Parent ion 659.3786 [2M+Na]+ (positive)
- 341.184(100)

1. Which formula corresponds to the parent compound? C18H26N2O3
2. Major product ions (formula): 341.184 C18H26N2NaO3+
3. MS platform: Bruker timsTOF Pro 2
4. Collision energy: 40 eV
5. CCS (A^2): 255.6
